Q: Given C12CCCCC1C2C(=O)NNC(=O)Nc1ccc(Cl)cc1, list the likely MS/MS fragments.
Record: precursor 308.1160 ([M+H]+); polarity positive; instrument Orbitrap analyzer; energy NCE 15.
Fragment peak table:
79.0539 4 C6H7+
95.0852 6 C7H11+
123.0801 78 C8H11O+
128.0258 6 C6H7ClN+
155.1175 100 C8H15N2O+
181.0969 14 C9H13N2O2+
